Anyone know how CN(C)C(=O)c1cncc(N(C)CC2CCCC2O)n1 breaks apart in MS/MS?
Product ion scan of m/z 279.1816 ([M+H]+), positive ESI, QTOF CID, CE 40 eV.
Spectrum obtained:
HIGH: m/z 107.0737 120.0813 122.0718 [C6H8N3+] 134.0969 147.0920 [C9H11N2+] 165.1037 166.1103 193.1091 [C9H13N4O+]
CCS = 165.4
